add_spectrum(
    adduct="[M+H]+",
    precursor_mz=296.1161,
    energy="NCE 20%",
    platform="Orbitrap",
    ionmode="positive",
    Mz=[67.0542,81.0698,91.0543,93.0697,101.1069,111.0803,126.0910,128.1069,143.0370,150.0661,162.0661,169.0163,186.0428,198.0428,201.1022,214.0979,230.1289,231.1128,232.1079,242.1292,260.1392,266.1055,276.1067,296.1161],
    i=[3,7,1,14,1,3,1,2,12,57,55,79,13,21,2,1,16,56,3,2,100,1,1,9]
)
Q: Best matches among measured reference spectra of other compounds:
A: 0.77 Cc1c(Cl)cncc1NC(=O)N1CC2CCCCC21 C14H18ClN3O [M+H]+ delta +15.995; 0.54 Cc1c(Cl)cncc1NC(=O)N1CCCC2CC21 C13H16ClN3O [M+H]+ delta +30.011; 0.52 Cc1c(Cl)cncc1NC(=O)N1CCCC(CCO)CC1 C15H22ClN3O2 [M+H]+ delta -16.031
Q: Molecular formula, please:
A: C14H18ClN3O2
Q: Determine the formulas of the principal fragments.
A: 260.1392 C14H18N3O2+; 169.0163 C7H6ClN2O+; 150.0661 C7H8N3O+
Q: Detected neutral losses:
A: ClH (hydrogen chloride) to 260.1392
Q: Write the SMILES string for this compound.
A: Cc1c(Cl)cncc1NC(=O)N1CCC12CCOCC2
